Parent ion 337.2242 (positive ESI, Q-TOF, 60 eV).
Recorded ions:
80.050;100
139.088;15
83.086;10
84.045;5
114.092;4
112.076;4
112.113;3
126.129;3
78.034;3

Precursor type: [M+H]+. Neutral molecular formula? C17H28N4O3. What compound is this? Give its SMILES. COC1CC(c2nnc(C)o2)N(CC(=O)N(C)C2CCCCC2)C1. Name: N-cyclohexyl-2-[(2R,4R)-4-methoxy-2-(5-methyl-1,3,4-oxadiazol-2-yl)pyrrolidin-1-yl]-N-methylacetamide.
